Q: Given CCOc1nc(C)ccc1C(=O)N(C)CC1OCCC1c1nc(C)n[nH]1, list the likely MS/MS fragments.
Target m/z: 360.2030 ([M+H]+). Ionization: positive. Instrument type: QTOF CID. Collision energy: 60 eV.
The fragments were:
{[80.050, 15] = C5H6N+,[92.050, 6] = C6H6N+,[108.045, 27] = C6H6NO+,[120.045, 6] = C7H6NO+,[136.040, 100] = C7H6NO2+,[138.056, 5] = C7H8NO2+,[164.071, 5] = C9H10NO2+,[166.099, 3] = C8H12N3O+}
CCS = 188.4
